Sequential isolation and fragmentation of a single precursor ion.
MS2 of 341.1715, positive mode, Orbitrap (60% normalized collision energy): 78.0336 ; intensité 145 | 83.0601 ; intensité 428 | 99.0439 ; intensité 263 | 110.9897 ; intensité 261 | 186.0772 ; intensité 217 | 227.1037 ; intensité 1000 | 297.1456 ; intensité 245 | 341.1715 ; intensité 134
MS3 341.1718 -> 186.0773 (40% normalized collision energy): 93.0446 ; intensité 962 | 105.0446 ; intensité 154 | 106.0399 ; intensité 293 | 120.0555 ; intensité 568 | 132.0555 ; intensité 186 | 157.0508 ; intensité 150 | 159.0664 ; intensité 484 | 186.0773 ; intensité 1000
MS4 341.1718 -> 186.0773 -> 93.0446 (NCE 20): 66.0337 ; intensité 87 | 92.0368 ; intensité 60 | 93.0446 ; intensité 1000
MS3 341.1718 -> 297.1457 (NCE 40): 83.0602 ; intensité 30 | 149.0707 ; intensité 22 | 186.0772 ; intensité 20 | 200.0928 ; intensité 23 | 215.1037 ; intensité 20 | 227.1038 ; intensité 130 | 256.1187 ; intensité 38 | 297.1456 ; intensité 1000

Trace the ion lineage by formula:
C17H21N6O2+ -(C8H13NO2)-> C9H8N5+
C17H21N6O2+ -(C2H4O)-> C15H17N6O+
1. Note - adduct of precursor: [M+H]+
2. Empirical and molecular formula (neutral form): C17H20N6O2
3. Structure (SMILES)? Cc1nccn1-c1cc(N2CCC3(CC2)OCCO3)nc2ccnn12
4. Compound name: 8-[7-(2-methyl-1H-imidazol-1-yl)pyrazolo[1,5-a]pyrimidin-5-yl]-1,4-dioxa-8-azaspiro[4.5]decane
